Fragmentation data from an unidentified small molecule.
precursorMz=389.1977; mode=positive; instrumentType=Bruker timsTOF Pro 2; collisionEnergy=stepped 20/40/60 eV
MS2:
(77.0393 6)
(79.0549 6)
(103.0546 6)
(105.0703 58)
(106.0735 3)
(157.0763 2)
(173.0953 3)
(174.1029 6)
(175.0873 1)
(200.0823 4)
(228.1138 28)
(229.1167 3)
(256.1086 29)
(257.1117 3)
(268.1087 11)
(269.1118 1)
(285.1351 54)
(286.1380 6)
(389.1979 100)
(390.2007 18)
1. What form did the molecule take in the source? [M+H]+
2. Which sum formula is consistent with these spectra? C23H24N4O2
3. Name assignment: N-[3-(1-methyl-1H-imidazol-2-yl)phenyl]-5-oxo-1-(1-phenylethyl)pyrrolidine-3-carboxamide
4. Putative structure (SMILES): CC(c1ccccc1)N1CC(C(=O)Nc2cccc(-c3nccn3C)c2)CC1=O
